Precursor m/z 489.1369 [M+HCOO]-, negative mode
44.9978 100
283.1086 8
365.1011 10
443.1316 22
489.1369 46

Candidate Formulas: C16H24ClF3N4O5 (-0.1 ppm), C11H25Cl2F3N8O3 (+1.8 ppm), C24H25FO5S (-4.4 ppm); 139 CHNOPSFCl formulas within 5 ppm
Formula: C24H25FO5S
Fragments: 443.1316 C24H24FO5S-; 365.1011 C22H18FO2S-
Neutral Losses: CH2O2 (formic acid from the adduct) to 443.1316
Class: Carbohydrates and carbohydrate conjugates
Groups: alcohol; benzene ring; thiophene; aryl fluoride
Smiles: Cc1ccc(C2OC(CO)C(O)C(O)C2O)cc1Cc1ccc(-c2ccc(F)cc2)s1
Name: Canagliflozin
Instrument: Orbitrap ID-X
Collision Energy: stepped or merged NCE 15/20/60
